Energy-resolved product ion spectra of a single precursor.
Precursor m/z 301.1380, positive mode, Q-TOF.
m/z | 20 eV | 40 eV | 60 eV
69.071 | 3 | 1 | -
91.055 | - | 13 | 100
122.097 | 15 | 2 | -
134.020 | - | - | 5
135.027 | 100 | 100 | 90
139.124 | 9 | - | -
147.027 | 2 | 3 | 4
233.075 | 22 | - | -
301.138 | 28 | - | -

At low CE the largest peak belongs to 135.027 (C8H7S+); by high CE, 91.055 (C7H7+) is largest.
adduct: [M+H]+
fragments: 233.075 C12H13N2OS+; 135.027 C8H7S+; 122.097 C8H12N+; 91.055 C7H7+
formula: C17H20N2OS
smiles: CC(C1CC1)N(CCC#N)C(=O)C1CSc2ccccc21
